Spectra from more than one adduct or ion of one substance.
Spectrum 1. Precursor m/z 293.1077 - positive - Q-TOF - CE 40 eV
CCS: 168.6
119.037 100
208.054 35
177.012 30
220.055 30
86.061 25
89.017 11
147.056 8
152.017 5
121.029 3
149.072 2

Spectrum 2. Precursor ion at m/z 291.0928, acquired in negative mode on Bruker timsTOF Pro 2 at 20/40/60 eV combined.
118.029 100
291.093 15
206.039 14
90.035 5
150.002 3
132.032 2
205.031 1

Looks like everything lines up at 292.1004 from 293.1077 as [M+H]+; 292.1001 from 291.0928 as [M-H]- neutral.
Question: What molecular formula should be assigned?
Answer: C13H16N4O2S
Question: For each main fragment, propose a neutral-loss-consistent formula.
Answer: from the [M-H]- precursor, 206.039 C9H8N3OS-
Question: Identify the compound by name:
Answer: 3-{[5-(4-hydroxyphenyl)-1,3,4-thiadiazol-2-yl](methyl)amino}-N-methylpropanamide
Question: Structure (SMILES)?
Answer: CNC(=O)CCN(C)c1nnc(-c2ccc(O)cc2)s1
